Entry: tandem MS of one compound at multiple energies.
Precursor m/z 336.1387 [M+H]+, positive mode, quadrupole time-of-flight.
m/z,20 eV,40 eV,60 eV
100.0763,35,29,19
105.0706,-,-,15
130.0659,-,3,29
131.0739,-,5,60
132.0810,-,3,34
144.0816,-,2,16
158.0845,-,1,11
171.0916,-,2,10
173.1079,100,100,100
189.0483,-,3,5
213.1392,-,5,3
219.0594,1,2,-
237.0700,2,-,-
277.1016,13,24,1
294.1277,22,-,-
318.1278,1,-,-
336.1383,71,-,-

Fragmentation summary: 294.1277 C14H20N3O2S+, 277.1016 C14H17N2O2S+, 173.1079 C11H13N2+, 158.0845 C10H10N2+, 105.0706 C8H9+, 100.0763 C5H10NO+. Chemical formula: C16H21N3O3S. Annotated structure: CC(=O)NCCCS(=O)(=O)c1nccn1-c1ccc(C)cc1C.
